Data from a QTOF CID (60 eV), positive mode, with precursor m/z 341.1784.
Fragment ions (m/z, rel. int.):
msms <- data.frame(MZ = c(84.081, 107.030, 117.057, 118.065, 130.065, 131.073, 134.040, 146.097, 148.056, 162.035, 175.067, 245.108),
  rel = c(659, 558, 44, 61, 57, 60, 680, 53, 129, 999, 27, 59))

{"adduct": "[M+H]+", "candidate_formulas": "C18H28O4S (+0.9 ppm), C11H28N6O2S2 (-1.2 ppm), C19H21FN4O (+3.5 ppm); 42 CHNOPSFCl formulas within 10 ppm", "formula": "C19H21FN4O", "fragments": "245.108 C14H14FN2O+; 162.035 C9H5FNO+; 134.040 C8H5FN+; 118.065 C8H8N+; 84.081 C5H10N+", "groups": "amide; benzene ring; indole; pyrrolidine; pyrazole; aryl fluoride", "smiles": "n1c(C)cc(C)n1CC1CCCN1C(=O)c1cc2cc(F)ccc2[nH]1"}
